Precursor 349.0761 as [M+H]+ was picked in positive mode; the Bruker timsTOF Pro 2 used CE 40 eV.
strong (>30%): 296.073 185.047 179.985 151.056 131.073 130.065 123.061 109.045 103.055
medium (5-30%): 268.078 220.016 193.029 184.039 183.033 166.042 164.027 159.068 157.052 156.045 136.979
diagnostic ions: 109.045 = fluorobenzyl
formula: C17H14ClFN2O3
rdbe: 11
name: 4-chloro-3-[1-(2-fluorophenoxy)cyclopropaneamido]benzamide
smiles: NC(=O)c1ccc(Cl)c(NC(=O)C2(Oc3ccccc3F)CC2)c1
